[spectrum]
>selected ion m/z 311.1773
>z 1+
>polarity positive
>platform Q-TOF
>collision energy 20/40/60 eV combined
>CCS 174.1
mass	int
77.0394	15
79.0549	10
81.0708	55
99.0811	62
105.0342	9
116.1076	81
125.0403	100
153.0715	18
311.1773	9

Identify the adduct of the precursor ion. [M+H]+
Composition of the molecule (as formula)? C16H23FN2O3
Propose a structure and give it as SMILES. CCOc1ccc(CNC(=O)NC2CCCOCC2)cc1F
Known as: 3-[(4-ethoxy-3-fluorophenyl)methyl]-1-(oxepan-4-yl)urea
